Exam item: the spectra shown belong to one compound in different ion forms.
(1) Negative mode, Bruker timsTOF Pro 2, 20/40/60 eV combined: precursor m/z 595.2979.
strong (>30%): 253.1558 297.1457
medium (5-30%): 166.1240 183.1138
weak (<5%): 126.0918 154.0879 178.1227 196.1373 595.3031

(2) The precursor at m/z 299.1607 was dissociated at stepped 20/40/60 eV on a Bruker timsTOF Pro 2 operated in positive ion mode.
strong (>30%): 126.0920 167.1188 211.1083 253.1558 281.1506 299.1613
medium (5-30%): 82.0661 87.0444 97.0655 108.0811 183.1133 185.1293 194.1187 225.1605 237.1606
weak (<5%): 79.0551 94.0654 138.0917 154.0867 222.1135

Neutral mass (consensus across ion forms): 298.1526 from 595.2979 as [2M-H]-; 298.1534 from 299.1607 as [M+H]+
Molecular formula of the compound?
C14H22N2O5
Major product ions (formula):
from the [2M-H]- precursor, 297.1457 C14H21N2O5-; 253.1558 C13H21N2O3-; 183.1138 C9H15N2O2-; 166.1240 C10H16NO-
Which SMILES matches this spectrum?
CNC(=O)C12CCOCC1CN(C(=O)C(C)(C)C(=O)O)C2
